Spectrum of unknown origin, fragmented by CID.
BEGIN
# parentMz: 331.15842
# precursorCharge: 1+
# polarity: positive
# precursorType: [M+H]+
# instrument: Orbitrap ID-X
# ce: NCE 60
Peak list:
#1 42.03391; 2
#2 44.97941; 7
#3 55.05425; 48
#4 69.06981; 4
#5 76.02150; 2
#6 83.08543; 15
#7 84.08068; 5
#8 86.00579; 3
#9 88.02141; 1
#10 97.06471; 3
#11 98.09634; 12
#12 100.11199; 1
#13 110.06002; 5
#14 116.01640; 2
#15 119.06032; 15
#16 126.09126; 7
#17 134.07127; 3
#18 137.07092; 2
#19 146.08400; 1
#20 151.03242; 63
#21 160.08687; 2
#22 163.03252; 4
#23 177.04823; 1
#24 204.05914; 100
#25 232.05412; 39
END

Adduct [M+H]+ -> M = 331.15842 - 1.0073 = 330.1511 Da
There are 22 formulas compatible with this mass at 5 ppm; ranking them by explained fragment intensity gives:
C17H22N4OS -0.9 ppm, 100%
C10H19FN10S +3.8 ppm, 83%
C11H21F3N4O4 -1.0 ppm, 69%
C14H20F2N4O3 +2.4 ppm, 65%
C14H23FN4O2S -4.3 ppm, 60%
C17H22N4OS explains m/z 232.05412 as C11H10N3OS+, a fragment for which C10H19FN10S has no subformula.
Formula C17H22N4OS matches the most product ion signal (-0.9 ppm, 9 rings plus double bonds).
Formulas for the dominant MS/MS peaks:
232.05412 C11H10N3OS+, loss of C6H13N
204.05914 C10H10N3S+, loss of C7H13NO
151.03242 C7H7N2S+, loss of C10H16N2O
83.08543 C6H11+, loss of C11H12N4OS
55.05425 C4H7+, loss of C13H16N4OS
Portions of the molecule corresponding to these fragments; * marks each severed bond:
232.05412 *C(=O)c1sc(Nc2cc(C)ccn2)nc1C
204.05914 *c1sc(Nc2cc(C)ccn2)nc1C
83.08543 *CCC(C)CC*
Answer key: 4-METHYL-N-[4-METHYL-5-(4-METHYLPIPERIDINE-1-CARBONYL)-1,3-THIAZOL-2-YL]PYRIDIN-2-AMINE (C17H22N4OS); SMILES Cc1ccnc(Nc2nc(C)c(C(=O)N3CCC(C)CC3)s2)c1
